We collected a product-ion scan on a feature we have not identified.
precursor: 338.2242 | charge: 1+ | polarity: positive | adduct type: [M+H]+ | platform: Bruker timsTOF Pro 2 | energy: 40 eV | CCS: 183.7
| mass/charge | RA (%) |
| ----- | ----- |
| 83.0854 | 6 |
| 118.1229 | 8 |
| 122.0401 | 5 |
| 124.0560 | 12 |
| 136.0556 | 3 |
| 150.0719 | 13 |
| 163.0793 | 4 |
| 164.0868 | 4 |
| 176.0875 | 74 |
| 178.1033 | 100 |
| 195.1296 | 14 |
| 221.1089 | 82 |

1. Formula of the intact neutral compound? C18H28FN3O2
2. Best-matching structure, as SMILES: CC(C)CC(CO)NC(=O)NCC1CCN(c2ccc(F)cc2)C1
